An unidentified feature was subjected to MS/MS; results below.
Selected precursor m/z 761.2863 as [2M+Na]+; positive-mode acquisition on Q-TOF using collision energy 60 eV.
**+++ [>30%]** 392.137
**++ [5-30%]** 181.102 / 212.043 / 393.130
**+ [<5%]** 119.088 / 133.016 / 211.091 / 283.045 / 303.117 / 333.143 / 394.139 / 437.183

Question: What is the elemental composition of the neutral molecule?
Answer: C23H19N3O2
Question: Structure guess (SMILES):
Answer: CC(NC(=O)c1n[nH]c(=O)c2ccccc12)(c1ccccc1)c1ccccc1
Question: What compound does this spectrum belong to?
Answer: N-(1,1-diphenylethyl)-4-oxo-3,4-dihydrophthalazine-1-carboxamide
